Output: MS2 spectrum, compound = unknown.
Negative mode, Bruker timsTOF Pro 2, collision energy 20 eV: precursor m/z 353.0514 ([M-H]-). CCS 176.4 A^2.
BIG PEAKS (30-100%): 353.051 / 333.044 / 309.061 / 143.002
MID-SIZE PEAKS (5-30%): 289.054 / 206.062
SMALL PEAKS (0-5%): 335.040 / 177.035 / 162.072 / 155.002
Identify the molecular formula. C16H13ClF2N2O3. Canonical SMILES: O=C(O)C1CN(C(=O)c2cc(Cl)c[nH]2)CC1c1ccc(F)cc1F.
